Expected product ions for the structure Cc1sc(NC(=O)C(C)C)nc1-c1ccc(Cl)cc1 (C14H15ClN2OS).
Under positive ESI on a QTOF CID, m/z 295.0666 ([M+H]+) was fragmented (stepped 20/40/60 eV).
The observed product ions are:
147.0269 89
148.0347 128
149.0161 37
183.0027 29
190.0564 51
225.0256 999
295.0673 228
CCS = 171.8
